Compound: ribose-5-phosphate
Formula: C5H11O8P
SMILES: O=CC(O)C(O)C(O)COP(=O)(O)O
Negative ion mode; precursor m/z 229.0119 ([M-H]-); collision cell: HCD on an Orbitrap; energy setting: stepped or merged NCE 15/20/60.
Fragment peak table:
78.9585 / 100 <O3P->;
96.9692 / 87 <H2O4P->;
138.9797 / 13 <C2H4O5P->;
168.9904 / 2 <C3H6O6P->;
229.0113 / 20 <C5H10O8P->
